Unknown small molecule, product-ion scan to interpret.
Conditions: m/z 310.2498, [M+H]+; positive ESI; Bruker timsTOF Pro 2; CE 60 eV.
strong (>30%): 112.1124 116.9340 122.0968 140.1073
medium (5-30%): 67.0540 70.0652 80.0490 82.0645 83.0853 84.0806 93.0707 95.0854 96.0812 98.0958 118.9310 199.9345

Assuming [M+H]+, what neutral mass results? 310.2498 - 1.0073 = 309.2425 Da.
Exam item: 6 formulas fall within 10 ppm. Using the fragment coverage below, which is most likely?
C17H31N3O2 +2.9 ppm, 87%
C10H28FN9O +7.9 ppm, 35%
C12H29F2N7 -8.8 ppm, 49%
Final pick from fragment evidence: C17H31N3O2, at +2.9 ppm, RDBE 4.
MS2 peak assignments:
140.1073 C8H14NO+, loss of C9H18N2O
122.0968 C8H12N+, loss of C9H20N2O2
112.1124 C7H14N+, loss of C10H18N2O2
98.0958 C6H12N+, loss of C11H20N2O2
95.0854 C7H11+, loss of C10H21N3O2
84.0806 C5H10N+, loss of C12H22N2O2; tetrahydropyridinium (piperidine type)
83.0853 C6H11+, loss of C11H21N3O2
80.0490 C5H6N+, loss of C12H26N2O2
70.0652 C4H8N+, loss of C13H24N2O2
Solution: 3-(1-acetylpiperidin-4-yl)-1-[2-(aminomethyl)-3-methylpiperidin-1-yl]propan-1-one (C17H31N3O2), SMILES CC(=O)N1CCC(CCC(=O)N2CCCC(C)C2CN)CC1.
